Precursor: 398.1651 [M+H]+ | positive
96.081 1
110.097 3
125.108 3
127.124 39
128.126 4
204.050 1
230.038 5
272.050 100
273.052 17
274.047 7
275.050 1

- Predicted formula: C20H23N5O2S
- What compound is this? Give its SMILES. O=C1CCc2cc(-c3csc(NC(=O)N4CCC5CNCC5C4)n3)ccc2N1
- Instrument: Bruker timsTOF Pro 2
- Which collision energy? 40 eV
- Collision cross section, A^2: 205.2
